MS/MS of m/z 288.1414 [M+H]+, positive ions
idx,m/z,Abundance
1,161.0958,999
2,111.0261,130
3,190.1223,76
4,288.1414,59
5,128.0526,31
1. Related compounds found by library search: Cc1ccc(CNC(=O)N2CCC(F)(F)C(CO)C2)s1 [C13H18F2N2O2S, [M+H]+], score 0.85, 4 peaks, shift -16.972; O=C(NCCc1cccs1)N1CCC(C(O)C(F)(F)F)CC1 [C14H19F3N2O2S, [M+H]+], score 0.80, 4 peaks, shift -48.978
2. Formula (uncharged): C17H21NOS
3. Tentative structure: COc1cccc2c1CCC(NCCc1cccs1)C2
4. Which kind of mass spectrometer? Orbitrap ID-X
5. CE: 30% (normalized)
